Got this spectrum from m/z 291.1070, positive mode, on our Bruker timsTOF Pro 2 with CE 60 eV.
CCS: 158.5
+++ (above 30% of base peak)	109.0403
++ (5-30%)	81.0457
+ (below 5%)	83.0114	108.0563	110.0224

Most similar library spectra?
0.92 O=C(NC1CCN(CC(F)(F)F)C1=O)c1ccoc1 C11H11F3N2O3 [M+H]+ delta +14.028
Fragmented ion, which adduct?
[M+H]+
Formula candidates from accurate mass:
C11H13F3N4O2 (+2.3 ppm), C9H18N6OS2 (+4.7 ppm), C14H20F2S2 (+7.8 ppm); 33 CHNOPSFCl formulas within 10 ppm
What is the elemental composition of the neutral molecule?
C11H13F3N4O2
Fragment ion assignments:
110.0224 C3H3F3N+
Compound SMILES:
Cn1cnc(C(=O)NC2CCN(CC(F)(F)F)C2=O)c1
Best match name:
1-methyl-N-[2-oxo-1-(2,2,2-trifluoroethyl)pyrrolidin-3-yl]-1H-imidazole-4-carboxamide
